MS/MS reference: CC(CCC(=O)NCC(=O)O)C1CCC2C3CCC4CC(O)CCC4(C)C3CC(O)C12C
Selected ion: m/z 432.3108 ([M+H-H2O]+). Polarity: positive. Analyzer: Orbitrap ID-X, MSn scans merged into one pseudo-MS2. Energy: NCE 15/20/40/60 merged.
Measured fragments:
s, > 30 % at m/z 119.0855 [C9H11+]	91.0542 [C7H7+].
m, 5–30 % at m/z 107.0854 [C8H11+]	65.0385 [C5H5+]	135.0804 [C9H11O+]	77.0385 [C6H5+]	104.0620 [C8H8+]	95.0491 [C6H7O+]	78.0464 [C6H6+]	103.0542 [C8H7+]	79.0542 [C6H7+].
w, ≤ 5 % at m/z 117.0698 [C9H9+]	69.0333 [C4H5O+]	105.0698 [C8H9+]	51.0230 [C4H3+]	281.1395	115.0542	41.0386 [C3H5+]	147.0652	83.0490 [C5H7O+].
